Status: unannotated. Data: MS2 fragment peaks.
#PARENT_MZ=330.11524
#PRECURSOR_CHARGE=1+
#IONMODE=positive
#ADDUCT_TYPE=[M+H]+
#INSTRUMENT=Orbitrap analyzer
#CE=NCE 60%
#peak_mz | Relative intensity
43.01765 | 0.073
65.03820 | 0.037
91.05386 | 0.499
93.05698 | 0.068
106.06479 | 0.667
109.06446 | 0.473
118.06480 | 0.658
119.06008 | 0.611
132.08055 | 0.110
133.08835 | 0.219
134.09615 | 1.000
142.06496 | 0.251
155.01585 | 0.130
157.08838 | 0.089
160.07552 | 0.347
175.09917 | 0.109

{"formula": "C18H19NO3S", "groups": "amide, benzene ring", "smiles": "Cc1ccc(S(=O)(=O)CC(=O)N2c3ccccc3CC2C)cc1", "name": "2-methyl-1-{[(4-methylphenyl)sulfonyl]acetyl}indoline"}
